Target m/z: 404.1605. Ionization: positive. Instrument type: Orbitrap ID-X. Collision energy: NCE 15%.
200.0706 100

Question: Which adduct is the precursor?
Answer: [M+H]+
Question: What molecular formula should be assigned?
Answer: C23H21N3O4
Question: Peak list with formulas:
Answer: 200.0706 C12H10NO2+
Question: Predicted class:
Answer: Organic acids and derivatives > Carboxylic acids and derivatives
Question: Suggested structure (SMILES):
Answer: Cc1cc(=O)n(CC(=O)NC(Cc2c[nH]c3ccccc23)C(=O)O)c2ccccc12
